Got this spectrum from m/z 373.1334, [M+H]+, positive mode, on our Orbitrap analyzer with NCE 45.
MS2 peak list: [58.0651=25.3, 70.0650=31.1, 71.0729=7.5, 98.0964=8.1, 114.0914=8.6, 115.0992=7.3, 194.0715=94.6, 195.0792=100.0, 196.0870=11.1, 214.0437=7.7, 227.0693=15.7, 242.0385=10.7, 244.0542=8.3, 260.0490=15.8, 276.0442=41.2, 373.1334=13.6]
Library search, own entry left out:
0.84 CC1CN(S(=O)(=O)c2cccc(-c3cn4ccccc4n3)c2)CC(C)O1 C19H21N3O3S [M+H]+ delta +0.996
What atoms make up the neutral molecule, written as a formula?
C18H20N4O3S
MS2 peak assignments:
194.0715 C12H8N3+, 70.0650 C4H8N+, 58.0651 C3H8N+
Annotated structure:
CC1CN(S(=O)(=O)c2cccc(-c3cn4cccnc4n3)c2)CC(C)O1
Compound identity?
2-{3-[(2,6-dimethyl-4-morpholinyl)sulfonyl]phenyl}imidazo[1,2-a]pyrimidine
